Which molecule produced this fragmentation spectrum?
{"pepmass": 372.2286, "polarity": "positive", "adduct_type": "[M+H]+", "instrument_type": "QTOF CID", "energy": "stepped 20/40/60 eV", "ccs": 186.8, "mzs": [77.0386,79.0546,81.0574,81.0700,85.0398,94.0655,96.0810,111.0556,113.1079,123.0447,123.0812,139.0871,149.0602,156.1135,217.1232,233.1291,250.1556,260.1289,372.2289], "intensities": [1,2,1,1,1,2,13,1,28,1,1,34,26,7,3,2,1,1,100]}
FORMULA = C21H29N3O3
SMILES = O=C(NCC1(c2ccc3c(c2)OCCO3)CCCC1)N1CC2CCC1CN2
